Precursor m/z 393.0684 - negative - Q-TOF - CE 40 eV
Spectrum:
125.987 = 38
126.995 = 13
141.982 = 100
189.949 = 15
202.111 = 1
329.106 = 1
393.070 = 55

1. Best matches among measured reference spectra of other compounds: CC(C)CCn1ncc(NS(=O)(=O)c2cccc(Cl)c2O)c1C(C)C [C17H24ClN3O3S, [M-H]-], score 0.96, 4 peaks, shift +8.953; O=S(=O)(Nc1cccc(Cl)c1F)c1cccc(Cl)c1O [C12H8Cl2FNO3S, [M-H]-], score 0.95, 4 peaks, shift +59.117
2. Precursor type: [M-H]-
3. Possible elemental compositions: C18H19ClN2O4S (+0.7 ppm), C11H16ClF5N6S (-2.3 ppm), C12H8F6N8O (+8.0 ppm), C14H29Cl2O2PS2 (+8.4 ppm), C14H20F5O3PS (-8.7 ppm); 213 CHNOPSFCl formulas within 10 ppm
4. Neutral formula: C18H19ClN2O4S
5. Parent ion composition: C18H18ClN2O4S-
6. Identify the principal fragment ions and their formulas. 189.949 C6H3ClO3S-; 126.995 C6H4ClO-
7. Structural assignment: O=C1CCCCN1Cc1cccc(NS(=O)(=O)c2cccc(Cl)c2O)c1
